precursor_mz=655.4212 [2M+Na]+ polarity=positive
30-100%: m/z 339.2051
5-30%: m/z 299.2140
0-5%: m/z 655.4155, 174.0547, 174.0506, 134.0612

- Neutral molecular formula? C19H28N2O2
- Annotation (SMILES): C1CC(C2CC(C)CCC2O)N(C(=O)c2ccc(C)c(C)n2)C1
- Instrument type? Bruker timsTOF Pro 2
- Which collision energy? stepped 20/40/60 eV
- Collision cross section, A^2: 260.8
